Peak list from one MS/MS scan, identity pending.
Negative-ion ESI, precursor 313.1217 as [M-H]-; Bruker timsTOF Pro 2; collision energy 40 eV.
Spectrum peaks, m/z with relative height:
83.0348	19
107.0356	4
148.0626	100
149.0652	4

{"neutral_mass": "314.1291", "precursor_ion": "C15H14FN6O-", "fragments": "148.0626 C6H6N5-", "formula": "C15H15FN6O", "rdbe": "11", "groups": "amide; benzene ring; pyrimidine; aryl fluoride", "smiles": "Cc1cc(NCCNC(=O)c2cccc(F)c2)n2ncnc2n1"}
